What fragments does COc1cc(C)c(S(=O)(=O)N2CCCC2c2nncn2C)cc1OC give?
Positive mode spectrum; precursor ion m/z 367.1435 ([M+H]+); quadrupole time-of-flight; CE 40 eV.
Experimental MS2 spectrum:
LARGE [> 30 %]:
151.0763 [C9H11O2+]
MEDIUM [5–30 %]:
136.0525 / 167.0710 / 215.0381
SMALL [≤ 5 %]:
84.0566 [C3H6N3+]
Collision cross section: 184.7
